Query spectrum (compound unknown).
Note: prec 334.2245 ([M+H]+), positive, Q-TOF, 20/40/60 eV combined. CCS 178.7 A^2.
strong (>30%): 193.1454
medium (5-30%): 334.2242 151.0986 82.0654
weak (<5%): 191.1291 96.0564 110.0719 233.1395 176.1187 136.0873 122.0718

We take [M+H]+, so the intact neutral weighs 334.2245 - 1.0073 = 333.2172 Da.
Note: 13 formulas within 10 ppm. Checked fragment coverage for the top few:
C17H27N5O2 +2.2 ppm, 100%
C15H32N3O3P -2.7 ppm, 96%
C15H26F3N5 +9.6 ppm, 96%
Given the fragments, C17H27N5O2 is the most plausible formula (+2.2 ppm; RDBE 7).
Key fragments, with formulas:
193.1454 C10H17N4+, loss of C7H11NO2
191.1291 C10H15N4+, loss of C7H13NO2
151.0986 C7H11N4+, loss of C10H17NO2
96.0564 C4H6N3+, loss of C13H22N2O2
82.0654 C5H8N+, loss of C12H20N4O2
Fragment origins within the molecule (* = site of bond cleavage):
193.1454 *N1CCC(c2nncn2C2CC2)CC1
191.1291 *N1CCC(c2nncn2C2CC2)CC1
151.0986 *N1CCC(c2nncn2*)CC1
82.0654 *C1CCN(*)CC1
Our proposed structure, CC(C)(C)C(=O)NCC(=O)N1CCC(c2nncn2C2CC2)CC1, matches the formula C17H27N5O2.
